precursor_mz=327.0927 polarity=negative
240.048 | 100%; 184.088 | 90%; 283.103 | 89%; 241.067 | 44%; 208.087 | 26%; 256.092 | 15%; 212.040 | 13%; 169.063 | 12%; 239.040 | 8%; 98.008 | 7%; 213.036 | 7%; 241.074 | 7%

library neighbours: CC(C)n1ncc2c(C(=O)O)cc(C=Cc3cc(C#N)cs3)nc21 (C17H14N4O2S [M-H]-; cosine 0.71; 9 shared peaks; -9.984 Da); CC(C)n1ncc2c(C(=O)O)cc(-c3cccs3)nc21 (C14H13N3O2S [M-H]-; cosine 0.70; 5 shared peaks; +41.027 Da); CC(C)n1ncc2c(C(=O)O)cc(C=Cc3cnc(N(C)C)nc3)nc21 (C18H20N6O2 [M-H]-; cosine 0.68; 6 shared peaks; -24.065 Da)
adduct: [M-H]-
neutral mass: 328.0994
candidate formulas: C11H19F3N4S2 (-1.1 ppm), C16H16N4O2S (+1.8 ppm), C12H16N4O7 (-5.9 ppm); 73 CHNOPSFCl formulas within 10 ppm
formula: C16H16N4O2S
fragments: 283.103 C15H15N4S-, 239.040 C12H7N4S-, 184.088 C11H10N3-, 98.008 C4H4NS-
smiles: Cc1cnc(C=Cc2cc(C(=O)O)c3cnn(C(C)C)c3n2)s1
name: 6-[2-(5-methyl-1,3-thiazol-2-yl)ethenyl]-1-(propan-2-yl)-1H-pyrazolo[3,4-b]pyridine-4-carboxylic acid
instrument: Bruker timsTOF Pro 2
collision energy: 40 eV
ccs: 190.9
